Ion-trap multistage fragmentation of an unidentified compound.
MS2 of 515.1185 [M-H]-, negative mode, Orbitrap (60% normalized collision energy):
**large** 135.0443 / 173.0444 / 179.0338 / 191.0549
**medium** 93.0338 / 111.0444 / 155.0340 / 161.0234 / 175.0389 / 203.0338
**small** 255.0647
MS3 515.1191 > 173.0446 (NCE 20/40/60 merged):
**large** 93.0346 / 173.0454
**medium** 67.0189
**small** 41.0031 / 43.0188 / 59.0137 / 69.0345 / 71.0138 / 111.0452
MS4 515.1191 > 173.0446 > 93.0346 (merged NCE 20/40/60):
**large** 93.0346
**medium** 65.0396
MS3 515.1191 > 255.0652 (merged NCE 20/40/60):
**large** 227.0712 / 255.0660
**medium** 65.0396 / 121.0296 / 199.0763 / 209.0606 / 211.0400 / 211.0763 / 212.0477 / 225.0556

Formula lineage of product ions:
C25H23O12- -(C18H14O7)-> C7H9O5- -(CH4O4)-> C6H5O-
C25H23O12- -(C10H12O8)-> C15H11O4-
{"formula": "C25H24O12", "class": "Organooxygen compounds", "np_class": "Shikimates and Phenylpropanoids; Phenylpropanoids (C6-C3)", "name": "1,4-Dicaffeoylquinic acid", "smiles": "OC(=O)C1(OC(=O)C=Cc2ccc(O)c(O)c2)CC(O)C(OC(=O)C=Cc2ccc(O)c(O)c2)C(O)C1"}
